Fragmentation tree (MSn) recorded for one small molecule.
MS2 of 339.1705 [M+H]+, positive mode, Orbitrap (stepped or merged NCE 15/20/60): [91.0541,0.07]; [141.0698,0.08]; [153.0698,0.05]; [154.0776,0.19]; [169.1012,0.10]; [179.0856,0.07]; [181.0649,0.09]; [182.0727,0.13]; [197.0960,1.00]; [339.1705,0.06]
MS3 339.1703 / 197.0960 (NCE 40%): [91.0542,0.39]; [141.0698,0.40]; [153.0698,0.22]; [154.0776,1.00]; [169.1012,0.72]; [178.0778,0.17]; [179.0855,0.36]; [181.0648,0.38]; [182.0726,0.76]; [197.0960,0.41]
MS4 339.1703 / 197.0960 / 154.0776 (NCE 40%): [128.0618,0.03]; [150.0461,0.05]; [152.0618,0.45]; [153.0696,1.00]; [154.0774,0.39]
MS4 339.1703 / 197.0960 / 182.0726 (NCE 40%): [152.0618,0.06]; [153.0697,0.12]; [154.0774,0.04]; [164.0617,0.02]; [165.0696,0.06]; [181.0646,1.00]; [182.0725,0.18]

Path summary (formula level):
C20H23N2O3+, minus C6H10N2O2 gives C14H13O+, minus C2H3O gives C12H10+
C20H23N2O3+, minus C6H10N2O2 gives C14H13O+, minus CH3 gives C13H10O+
Question: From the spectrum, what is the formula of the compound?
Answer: C20H22N2O3
Question: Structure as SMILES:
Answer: Cc1ccc(Oc2ccccc2CNC(=O)C2CCNC(=O)C2)cc1
